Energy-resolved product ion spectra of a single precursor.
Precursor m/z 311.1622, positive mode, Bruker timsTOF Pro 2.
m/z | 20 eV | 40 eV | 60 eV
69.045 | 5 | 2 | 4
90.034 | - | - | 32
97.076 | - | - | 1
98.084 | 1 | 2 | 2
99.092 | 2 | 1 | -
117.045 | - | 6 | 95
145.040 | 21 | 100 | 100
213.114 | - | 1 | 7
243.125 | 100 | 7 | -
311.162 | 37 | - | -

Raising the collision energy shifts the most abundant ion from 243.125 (C13H15N4O+) to 145.040 (C8H5N2O+).
Q: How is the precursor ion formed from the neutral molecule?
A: [M+H]+
Q: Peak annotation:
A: 243.125 C13H15N4O+, 145.040 C8H5N2O+, 117.045 C7H5N2+
Q: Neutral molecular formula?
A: C16H18N6O
Q: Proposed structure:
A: CN1CCN(C(=O)c2ccc3[nH]ncc3c2)CC1c1ncc[nH]1
